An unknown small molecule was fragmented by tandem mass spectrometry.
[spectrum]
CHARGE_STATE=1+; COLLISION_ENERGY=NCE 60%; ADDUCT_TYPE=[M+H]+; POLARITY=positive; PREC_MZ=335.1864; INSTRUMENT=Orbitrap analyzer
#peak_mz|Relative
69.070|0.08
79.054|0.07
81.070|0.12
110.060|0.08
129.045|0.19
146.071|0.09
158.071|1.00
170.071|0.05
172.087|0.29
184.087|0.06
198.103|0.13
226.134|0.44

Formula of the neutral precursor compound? C20H22N4O
Structure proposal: c12ccccc1ncnc2N1CCC(COc2ncccc2C)CC1
